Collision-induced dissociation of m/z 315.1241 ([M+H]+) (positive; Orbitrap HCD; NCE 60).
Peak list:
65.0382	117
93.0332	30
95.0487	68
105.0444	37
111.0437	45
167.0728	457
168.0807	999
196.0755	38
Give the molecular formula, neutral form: C19H14N4O. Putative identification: N,N-diphenylbenzotriazole-1-carboxamide. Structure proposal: c1ccc2c(c1)nnn2C(=O)N(c1ccccc1)c1ccccc1.
